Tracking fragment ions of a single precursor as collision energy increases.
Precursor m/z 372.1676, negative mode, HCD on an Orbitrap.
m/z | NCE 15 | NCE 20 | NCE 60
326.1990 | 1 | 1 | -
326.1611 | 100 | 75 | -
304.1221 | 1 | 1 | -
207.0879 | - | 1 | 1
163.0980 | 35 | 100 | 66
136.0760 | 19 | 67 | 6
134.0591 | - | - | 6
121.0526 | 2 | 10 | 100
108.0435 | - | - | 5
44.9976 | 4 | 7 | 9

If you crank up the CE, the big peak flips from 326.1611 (C17H20N5O2-) to 121.0526 (C5H5N4-).
ADDUCT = [M+HCOO]-
FRAGMENTS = 326.1611 C17H20N5O2-, 121.0526 C5H5N4-
FORMULA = C17H21N5O2
SMILES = COc1ccc(C)cc1NC(=O)Nc1cnc(N2CCCC2)nc1
